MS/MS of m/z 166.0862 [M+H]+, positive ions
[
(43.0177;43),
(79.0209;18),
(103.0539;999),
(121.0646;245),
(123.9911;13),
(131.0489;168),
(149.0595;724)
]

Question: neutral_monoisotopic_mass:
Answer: 165.0790
Question: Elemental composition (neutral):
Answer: C9H11NO2
Question: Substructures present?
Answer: carboxylic acid, primary amine, benzene ring
Question: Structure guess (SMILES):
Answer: CC(N)(C(=O)O)c1ccccc1
Question: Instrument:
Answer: Orbitrap ID-X
Question: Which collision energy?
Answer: NCE 20%
